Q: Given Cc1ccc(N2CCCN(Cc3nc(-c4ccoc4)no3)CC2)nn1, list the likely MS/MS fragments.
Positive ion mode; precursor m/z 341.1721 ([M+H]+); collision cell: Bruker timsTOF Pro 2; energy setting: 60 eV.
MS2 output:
[93.0453; 0.165 "C5H5N2+" | 95.0613; 0.135 "C5H7N2+" | 110.0720; 0.122 "C5H8N3+" | 122.0719; 1.000 "C6H8N3+" | 136.0875; 0.165 "C7H10N3+" | 148.0876; 0.209 "C8H10N3+" | 150.1034; 0.506 "C8H12N3+" | 162.1033; 0.704 "C9H12N3+"]
Ion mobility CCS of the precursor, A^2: 175.0
